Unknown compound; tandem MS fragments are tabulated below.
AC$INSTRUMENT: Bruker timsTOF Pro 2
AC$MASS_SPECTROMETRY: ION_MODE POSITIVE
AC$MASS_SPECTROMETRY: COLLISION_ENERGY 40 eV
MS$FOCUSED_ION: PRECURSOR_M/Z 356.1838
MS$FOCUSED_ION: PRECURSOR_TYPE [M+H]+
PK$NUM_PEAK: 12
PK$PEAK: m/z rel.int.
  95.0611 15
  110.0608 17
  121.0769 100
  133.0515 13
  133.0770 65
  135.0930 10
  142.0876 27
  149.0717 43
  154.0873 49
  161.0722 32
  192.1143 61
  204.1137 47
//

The [M+H]+ assignment implies a neutral mass of 356.1838 - 1.0073 = 355.1765 Da.
Candidate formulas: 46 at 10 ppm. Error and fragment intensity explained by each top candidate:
C14H22FN7O3 -0.8 ppm, 100%
C15H26N5O3P -2.3 ppm, 100%
C17H21N7O2 +2.4 ppm, 100%
C16H26ClN5O2 -2.8 ppm, 100%
C16H25N3O6 +6.2 ppm, 100%
C16H25N3O6 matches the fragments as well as C17H21N7O2; still, the formula is C17H21N7O2 (+2.4 ppm, RDBE 11).
Here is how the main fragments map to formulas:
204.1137 C11H14N3O+, loss of C6H8N4O
192.1143 C10H14N3O+, loss of C7H8N4O
161.0722 C9H9N2O+, loss of C8H13N5O
154.0873 C8H12NO2+, loss of C9H10N6
149.0717 C8H9N2O+, loss of C9H13N5O
142.0876 C7H12NO2+, loss of C10H10N6
133.0770 C8H9N2+, loss of C9H13N5O2
121.0769 C7H9N2+, loss of C10H13N5O2
110.0608 C6H8NO+, loss of C11H14N6O
Substructure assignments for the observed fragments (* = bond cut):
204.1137 *CCN1C(=O)CC(C*)C1c1cnn(C)c1
154.0873 *CC1CC(=O)N(CCOC)C1*
142.0876 *C1CC(=O)N(CCOC)C1*
Answer: C17H21N7O2, COCCN1C(=O)CC(CNc2nccnc2C#N)C1c1cnn(C)c1
